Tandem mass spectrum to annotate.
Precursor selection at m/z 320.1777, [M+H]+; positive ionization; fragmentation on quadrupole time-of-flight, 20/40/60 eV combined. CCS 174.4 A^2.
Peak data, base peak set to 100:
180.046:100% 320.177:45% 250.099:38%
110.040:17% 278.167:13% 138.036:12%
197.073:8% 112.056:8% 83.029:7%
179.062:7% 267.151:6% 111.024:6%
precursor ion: C17H23FN3O2+
fragments: 278.167 C15H21FN3O+, 250.099 C12H13FN3O2+, 197.073 C9H10FN2O2+, 180.046 C9H7FNO2+, 179.062 C9H8FN2O+, 138.036 C7H5FNO+, 112.056 C6H7FN+, 110.040 C6H5FN+
formula: C17H22FN3O2
groups: amide; nitrile; benzene ring; aryl fluoride
name: N-(2-cyanoethyl)-N-(2,2-dimethylpropyl)-5-acetamido-2-fluorobenzamide
smiles: Fc1ccc(NC(C)=O)cc1C(=O)N(CCC#N)CC(C)(C)C
